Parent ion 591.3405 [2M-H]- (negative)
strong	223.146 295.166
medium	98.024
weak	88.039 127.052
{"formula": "C15H24N2O4", "precursor_ion": "C30H47N4O8-", "groups": "carboxylic acid; amide; lactam", "smiles": "C(CNC(=O)C1CC(=O)N(C2CCCCCC2)C1)C(=O)O", "instrument": "Bruker timsTOF Pro 2", "collision_energy": "60 eV", "ccs": "233.0"}
